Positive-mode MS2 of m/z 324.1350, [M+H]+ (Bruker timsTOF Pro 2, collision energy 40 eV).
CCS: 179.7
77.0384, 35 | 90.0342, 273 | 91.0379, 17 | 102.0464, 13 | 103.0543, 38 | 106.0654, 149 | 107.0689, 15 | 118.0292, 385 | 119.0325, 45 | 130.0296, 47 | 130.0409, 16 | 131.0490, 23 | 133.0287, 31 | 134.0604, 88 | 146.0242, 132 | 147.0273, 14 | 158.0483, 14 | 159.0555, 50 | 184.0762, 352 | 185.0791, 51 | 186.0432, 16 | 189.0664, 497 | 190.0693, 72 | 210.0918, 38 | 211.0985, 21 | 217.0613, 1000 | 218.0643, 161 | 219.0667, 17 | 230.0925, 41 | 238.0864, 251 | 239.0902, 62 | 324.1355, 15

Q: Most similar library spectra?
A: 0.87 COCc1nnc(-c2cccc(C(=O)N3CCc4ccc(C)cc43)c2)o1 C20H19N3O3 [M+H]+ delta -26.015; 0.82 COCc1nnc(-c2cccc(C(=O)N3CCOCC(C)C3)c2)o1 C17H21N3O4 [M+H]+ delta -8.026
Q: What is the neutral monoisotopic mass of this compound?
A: 323.1270
Q: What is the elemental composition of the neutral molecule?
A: C18H17N3O3
Q: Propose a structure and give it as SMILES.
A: C(=O)(c1cccc(-c2nnc(COC)o2)c1)N(C)c1ccccc1
